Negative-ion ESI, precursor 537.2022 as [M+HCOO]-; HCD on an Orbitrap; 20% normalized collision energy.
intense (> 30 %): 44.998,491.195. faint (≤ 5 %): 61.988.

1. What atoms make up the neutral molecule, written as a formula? C23H32N4O6S
2. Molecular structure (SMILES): O=C(CN1C(=O)C2CCCCN2c2ccc(S(=O)(=O)N3CCCC3)cc21)NCC1COCCO1
